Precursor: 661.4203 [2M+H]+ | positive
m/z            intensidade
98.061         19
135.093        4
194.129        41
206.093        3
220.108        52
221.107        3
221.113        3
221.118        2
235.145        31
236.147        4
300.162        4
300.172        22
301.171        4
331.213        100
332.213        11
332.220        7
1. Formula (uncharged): C18H26N4O2
2. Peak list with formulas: 331.213 C18H27N4O2+, 300.172 C17H22N3O2+, 235.145 C13H19N2O2+, 220.108 C11H14N3O2+, 206.093 C10H12N3O2+, 194.129 C10H16N3O+, 135.093 C8H11N2+, 98.061 C5H8NO+
3. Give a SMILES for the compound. Cc1c(C2C(C(=O)NCC3=CCCCC3)CC(=O)N2C)cnn1C
4. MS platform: Bruker timsTOF Pro 2
5. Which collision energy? 40 eV
6. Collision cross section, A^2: 275.1
